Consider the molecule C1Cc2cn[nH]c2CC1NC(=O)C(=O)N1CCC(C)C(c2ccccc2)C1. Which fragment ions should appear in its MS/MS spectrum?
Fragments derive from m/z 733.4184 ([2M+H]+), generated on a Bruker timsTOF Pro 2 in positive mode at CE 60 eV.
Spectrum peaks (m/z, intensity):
+++ (30-100%) | 121.0766, 202.1232, 367.2138
++ (5-30%) | 91.0547, 164.0818, 176.1437, 209.1032
+ (0-5%) | 117.0721, 159.1172, 221.1033, 247.1433
